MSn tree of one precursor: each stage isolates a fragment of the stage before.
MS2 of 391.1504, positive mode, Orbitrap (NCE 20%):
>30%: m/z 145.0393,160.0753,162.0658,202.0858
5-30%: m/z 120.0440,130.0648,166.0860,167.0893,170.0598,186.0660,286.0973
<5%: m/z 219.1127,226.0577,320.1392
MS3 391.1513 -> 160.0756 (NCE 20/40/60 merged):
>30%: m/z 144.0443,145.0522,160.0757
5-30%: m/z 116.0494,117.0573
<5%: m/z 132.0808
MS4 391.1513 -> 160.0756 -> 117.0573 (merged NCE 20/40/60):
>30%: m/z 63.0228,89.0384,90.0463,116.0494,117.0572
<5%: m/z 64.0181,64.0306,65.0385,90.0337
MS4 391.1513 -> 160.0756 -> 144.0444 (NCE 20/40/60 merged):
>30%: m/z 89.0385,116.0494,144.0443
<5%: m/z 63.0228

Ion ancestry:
C20H19N6O3+ -(C10H9N5O2)-> C10H10NO+ -(C2H3O)-> C8H7N+
C20H19N6O3+ -(C10H9N5O2)-> C10H10NO+ -(CH4)-> C9H6NO+
1. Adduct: [M+H]+
2. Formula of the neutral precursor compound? C20H18N6O3
3. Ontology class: Benzenoids > Benzene and substituted derivatives
4. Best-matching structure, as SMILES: COC(=O)C(Cc1c[nH]c2ccccc12)NC(=O)c1ccccc1-n1cnnn1
